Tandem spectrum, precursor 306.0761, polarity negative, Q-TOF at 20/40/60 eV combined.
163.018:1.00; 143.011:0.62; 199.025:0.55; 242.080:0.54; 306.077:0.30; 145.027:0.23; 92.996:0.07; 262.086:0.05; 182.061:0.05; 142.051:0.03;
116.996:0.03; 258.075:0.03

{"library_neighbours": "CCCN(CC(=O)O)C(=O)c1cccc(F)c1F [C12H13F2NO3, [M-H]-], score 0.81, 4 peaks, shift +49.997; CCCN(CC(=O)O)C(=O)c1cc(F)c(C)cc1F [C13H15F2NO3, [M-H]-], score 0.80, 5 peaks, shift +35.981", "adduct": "[M-H]-", "neutral_mass": "307.0832", "formula": "C13H13F4NO3", "precursor_ion": "C13H12F4NO3-", "fragments": "242.080 C12H11F3NO-; 199.025 C9H4F3NO-; 163.018 C7H3F4-; 145.027 C7H4F3-; 143.011 C7H2F3-", "smiles": "CC(C)C(NC(=O)c1cccc(C(F)(F)F)c1F)C(=O)O"}
